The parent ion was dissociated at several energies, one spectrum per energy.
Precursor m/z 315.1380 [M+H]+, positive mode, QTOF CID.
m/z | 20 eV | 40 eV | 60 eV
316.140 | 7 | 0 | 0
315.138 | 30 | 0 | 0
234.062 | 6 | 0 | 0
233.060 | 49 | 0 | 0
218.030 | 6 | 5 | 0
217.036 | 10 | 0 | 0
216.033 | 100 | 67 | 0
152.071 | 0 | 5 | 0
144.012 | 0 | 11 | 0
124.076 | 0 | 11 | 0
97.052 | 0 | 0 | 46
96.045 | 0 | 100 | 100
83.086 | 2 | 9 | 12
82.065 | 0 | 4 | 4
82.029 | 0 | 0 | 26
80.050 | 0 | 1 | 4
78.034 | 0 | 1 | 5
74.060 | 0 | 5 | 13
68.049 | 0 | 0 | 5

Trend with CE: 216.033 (C8H10NO4S+) dominant early, 96.045 (C5H6NO+) dominant late.
Fragments	233.060 C8H13N2O4S+; 216.033 C8H10NO4S+; 144.012 C5H6NO2S+; 124.076 C7H10NO+; 97.052 C5H7NO+; 96.045 C5H6NO+; 83.086 C6H11+; 82.029 C4H4NO+
Formula	C14H22N2O4S
Name	N-cyclohexyl-2-[(5-methyl-1,2-oxazol-3-yl)methanesulfonyl]propanamide
Smiles	Cc1cc(CS(=O)(=O)C(C)C(=O)NC2CCCCC2)no1
